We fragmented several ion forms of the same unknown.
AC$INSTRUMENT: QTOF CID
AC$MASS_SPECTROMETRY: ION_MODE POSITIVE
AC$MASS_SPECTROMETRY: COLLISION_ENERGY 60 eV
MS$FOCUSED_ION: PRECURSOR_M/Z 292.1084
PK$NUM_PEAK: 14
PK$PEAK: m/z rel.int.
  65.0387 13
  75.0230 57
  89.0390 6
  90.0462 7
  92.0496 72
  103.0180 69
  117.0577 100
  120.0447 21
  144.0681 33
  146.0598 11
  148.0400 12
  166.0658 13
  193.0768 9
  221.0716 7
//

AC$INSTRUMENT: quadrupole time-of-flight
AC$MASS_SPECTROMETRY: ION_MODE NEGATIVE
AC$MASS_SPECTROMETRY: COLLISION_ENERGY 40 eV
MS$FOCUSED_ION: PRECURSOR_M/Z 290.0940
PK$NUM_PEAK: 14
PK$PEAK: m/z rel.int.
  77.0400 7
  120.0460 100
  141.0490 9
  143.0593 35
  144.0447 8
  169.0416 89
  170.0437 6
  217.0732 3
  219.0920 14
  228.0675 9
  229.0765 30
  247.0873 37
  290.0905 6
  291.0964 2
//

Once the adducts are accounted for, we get 291.1011 from 292.1084 as [M+H]+; 291.1013 from 290.0940 as [M-H]-.
formula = C17H13N3O2
fragments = from the [M+H]+ precursor, 144.0681 C9H8N2+, 120.0447 C7H6NO+, 103.0180 C7H3O+, 92.0496 C6H6N+, 75.0230 C6H3+
smiles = NC(=O)c1cccc(C(=O)Nc2cccc3ncccc23)c1
